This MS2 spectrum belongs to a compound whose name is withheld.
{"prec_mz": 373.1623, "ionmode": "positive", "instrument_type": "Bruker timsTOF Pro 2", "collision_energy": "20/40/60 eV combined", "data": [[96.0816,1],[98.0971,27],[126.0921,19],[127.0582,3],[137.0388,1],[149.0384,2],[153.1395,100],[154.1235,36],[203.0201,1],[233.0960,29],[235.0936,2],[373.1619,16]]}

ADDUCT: [M+H]+
NEUTRAL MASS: 372.1541
PRECURSOR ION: C17H29N2O3S2+
FRAGMENTS: 154.1235 C9H16NO+; 153.1395 C9H17N2+; 126.0921 C7H12NO+; 98.0971 C6H12N+
FORMULA: C17H28N2O3S2
RDBE: 5
GROUPS: lactam, sulfonamide, thiophene
SMILES: CC(C)(C)c1ccc(S(=O)(=O)NCCCN2CCCCCC2=O)s1
